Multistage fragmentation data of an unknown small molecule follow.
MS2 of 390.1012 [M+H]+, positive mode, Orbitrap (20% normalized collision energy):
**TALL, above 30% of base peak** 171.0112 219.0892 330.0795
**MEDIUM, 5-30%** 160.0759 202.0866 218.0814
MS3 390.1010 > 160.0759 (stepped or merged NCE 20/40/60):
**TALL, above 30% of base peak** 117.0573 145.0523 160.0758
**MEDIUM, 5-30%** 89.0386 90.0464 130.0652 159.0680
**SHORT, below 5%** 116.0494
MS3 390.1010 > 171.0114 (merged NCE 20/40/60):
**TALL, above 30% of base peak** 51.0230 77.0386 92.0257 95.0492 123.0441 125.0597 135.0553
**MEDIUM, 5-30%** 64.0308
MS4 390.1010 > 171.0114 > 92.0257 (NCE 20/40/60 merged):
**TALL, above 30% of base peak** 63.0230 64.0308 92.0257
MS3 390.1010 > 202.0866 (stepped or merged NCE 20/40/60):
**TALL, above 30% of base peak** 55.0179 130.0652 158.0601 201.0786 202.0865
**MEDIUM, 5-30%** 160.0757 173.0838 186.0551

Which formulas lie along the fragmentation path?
C19H20NO6S+ -(C9H10O5S)-> C10H10NO+
C19H20NO6S+ -(C12H13NO3)-> C7H7O3S+ -(CH3O2S)-> C6H4O+
C19H20NO6S+ -(C7H8O4S)-> C12H12NO2+
FORMULA	C19H19NO6S
SMILES	COc1ccc(S(=O)(=O)n2cc(CCC(=O)O)c3cc(OC)ccc32)cc1
NAME	Indeglitazar
